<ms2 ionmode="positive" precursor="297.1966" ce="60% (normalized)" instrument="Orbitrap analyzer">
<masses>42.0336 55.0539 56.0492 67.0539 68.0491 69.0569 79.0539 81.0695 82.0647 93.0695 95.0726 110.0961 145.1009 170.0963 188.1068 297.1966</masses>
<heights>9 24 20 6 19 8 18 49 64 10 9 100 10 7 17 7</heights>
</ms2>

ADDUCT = [M+H]+
FORMULA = C19H24N2O
GROUPS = lactam, tertiary amine, benzene ring, piperidine
SMILES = O=C1c2cccc3c2C(CCC3)CN1C1CN2CCC1CC2
NAME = Palonosetron
